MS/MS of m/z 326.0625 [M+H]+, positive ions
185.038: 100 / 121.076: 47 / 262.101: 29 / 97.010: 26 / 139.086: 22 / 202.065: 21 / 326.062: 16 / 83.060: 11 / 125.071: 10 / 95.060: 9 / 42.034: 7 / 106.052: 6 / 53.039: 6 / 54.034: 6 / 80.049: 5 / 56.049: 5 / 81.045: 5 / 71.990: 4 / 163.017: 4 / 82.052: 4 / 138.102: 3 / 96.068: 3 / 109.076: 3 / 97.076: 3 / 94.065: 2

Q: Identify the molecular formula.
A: C13H15N3O3S2
Q: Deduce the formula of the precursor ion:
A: C13H16N3O3S2+
Q: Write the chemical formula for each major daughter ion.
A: 202.065 C7H12N3O2S+, 185.038 C7H9N2O2S+, 97.010 C5H5S+
Q: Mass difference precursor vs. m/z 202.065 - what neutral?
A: C6H4OS
Q: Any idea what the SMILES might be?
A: s1ccc(CC(=O)N2CC(S(=O)(=O)c3nccn3C)C2)c1
Q: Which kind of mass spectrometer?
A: Orbitrap ID-X, MSn scans merged into one pseudo-MS2
Q: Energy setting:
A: stepped or merged NCE 20/30/40/60
